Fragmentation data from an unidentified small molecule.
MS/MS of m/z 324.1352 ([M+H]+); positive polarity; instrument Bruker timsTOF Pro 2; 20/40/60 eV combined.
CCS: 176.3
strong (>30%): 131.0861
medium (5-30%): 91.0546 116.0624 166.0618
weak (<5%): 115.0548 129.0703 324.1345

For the [M+H]+ case the neutral comes to 324.1352 - 1.0073 = 323.1279 Da.
42 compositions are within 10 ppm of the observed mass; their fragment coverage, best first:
C15H18FN3O4 -0.7 ppm, 100%
C11H17N9OS +0.8 ppm, 100%
C18H17N3O3 +2.9 ppm, 100%
C13H18ClN7O +5.5 ppm, 100%
Tie-break: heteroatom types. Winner C18H17N3O3 (+2.9 ppm, RDBE 12); runner-up C15H18FN3O4 needs more element kinds.
Fragments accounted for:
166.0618 C7H8N3O2+, loss of C11H10O
131.0861 C10H11+, loss of C8H7N3O3
129.0703 C10H9+, loss of C8H9N3O3
116.0624 C9H8+, loss of C9H10N3O3
91.0546 C7H7+, loss of C11H11N3O3; benzyl/tropylium
The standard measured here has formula C18H17N3O3 and structure O=C(NCc1noc(-c2ccco2)n1)C1CCCc2ccccc21.
